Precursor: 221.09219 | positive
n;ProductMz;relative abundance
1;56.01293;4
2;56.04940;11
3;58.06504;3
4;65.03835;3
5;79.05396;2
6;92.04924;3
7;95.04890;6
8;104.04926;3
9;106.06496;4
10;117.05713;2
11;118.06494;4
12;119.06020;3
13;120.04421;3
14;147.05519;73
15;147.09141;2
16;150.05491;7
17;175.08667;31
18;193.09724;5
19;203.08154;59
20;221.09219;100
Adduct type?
[M+H]+
Possible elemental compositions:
C11H12N2O3 (+0.6 ppm), C9H14F2N2S (+1.5 ppm), C6H13ClN6O (+4.4 ppm), C8H13FN2O4 (-4.6 ppm)
What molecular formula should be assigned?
C11H12N2O3
Neutral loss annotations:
H2O (water) to 203.08154, CO (carbon monoxide) to 193.09724, CH2O2 (formic acid (or H2O + CO)) to 175.08667
What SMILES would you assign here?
O=C(O)c1cccc(N2CCCNC2=O)c1
Instrument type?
Orbitrap ID-X
Energy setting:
NCE 20/30/45/60 merged
